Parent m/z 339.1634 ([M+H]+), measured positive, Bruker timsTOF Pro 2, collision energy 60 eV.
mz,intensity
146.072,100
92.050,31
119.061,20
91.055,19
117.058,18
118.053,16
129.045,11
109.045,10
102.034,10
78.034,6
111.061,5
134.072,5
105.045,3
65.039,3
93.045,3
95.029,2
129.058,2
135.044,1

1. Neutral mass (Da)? 338.1554
2. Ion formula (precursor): C16H21F2N4O2+
3. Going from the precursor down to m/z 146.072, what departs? C8H13F2NO2
4. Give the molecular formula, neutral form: C16H20F2N4O2
5. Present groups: amide; alcohol; pyridine; pyrazole
6. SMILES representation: Cc1nn(CC(=O)NCC2(O)CCC(F)(F)CC2)c2ncccc12
